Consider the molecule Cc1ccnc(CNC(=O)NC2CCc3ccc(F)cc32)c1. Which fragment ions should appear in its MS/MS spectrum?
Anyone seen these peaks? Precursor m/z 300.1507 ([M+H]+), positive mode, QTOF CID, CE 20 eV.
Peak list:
M/Z = 106.0660,123.0925,135.0615,149.0716,166.0985,300.1505
rel. int. = 11,100,8,57,3,4
